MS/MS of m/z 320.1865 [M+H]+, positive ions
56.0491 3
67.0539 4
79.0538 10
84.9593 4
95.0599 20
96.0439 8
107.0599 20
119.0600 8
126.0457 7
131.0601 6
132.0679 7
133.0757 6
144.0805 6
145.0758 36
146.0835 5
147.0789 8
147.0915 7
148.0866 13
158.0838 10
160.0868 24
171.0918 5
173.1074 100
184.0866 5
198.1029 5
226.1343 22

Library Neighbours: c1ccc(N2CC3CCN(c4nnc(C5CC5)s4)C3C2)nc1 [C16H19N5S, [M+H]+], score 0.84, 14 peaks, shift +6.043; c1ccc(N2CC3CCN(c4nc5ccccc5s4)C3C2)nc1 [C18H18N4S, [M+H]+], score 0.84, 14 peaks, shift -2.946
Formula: C19H21N5
Rdbe: 12
Groups: benzene ring, pyridine, pyrrolidine, imidazole
Smiles: Cn1c(N2CCC3CN(c4ccccn4)CC32)nc2ccccc21
Name: 1-methyl-2-[5-(pyridin-2-yl)-octahydropyrrolo[2,3-c]pyrrol-1-yl]-1H-1,3-benzodiazole
Instrument: Orbitrap ID-X
Collision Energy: NCE 60%
